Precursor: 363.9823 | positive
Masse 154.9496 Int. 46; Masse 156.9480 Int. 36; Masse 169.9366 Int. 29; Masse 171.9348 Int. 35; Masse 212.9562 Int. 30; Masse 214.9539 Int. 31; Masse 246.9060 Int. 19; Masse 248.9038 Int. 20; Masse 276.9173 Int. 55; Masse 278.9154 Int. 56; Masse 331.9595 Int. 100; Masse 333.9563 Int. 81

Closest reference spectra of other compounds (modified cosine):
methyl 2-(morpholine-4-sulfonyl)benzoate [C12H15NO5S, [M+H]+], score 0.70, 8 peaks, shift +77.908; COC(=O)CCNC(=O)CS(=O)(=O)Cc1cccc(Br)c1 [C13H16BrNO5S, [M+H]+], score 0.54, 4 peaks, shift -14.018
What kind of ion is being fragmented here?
[M+H]+
Best-fit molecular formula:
C12H14BrNO5S
Identify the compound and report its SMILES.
COC(=O)c1cc(Br)ccc1S(=O)(=O)N1CCOCC1
Instrument:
Bruker timsTOF Pro 2
CE:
stepped 20/40/60 eV
CCS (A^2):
164.3
